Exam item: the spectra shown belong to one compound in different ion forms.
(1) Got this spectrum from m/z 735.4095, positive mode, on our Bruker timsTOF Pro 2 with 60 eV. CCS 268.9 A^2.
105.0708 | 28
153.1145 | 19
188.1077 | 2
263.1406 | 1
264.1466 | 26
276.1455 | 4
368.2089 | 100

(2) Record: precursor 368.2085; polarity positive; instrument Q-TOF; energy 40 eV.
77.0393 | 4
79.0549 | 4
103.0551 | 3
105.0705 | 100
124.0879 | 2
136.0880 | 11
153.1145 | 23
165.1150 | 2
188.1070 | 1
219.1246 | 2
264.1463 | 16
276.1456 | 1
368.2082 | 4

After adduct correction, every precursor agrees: 367.2011 from 735.4095 as [2M+H]+; 367.2012 from 368.2085 as [M+H]+.
Formula	C20H25N5O2
Fragments	from the [2M+H]+ precursor, 368.2089 C20H26N5O2+; 276.1455 C13H18N5O2+; 264.1466 C12H18N5O2+; 153.1145 C7H13N4+; 105.0708 C8H9+
Smiles	Cc1ccc(CN2C(=O)CCC2C(=O)NCc2nnc3n2CCCC3)cc1
